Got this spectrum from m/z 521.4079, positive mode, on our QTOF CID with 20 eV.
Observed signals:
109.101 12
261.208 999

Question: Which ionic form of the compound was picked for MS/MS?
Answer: [2M+H]+
Question: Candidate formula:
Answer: C15H24N4
Question: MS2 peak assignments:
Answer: 261.208 C15H25N4+
Question: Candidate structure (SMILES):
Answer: Cc1nnc2n1CC(NC(C)C1CC1C1CC1)CC2
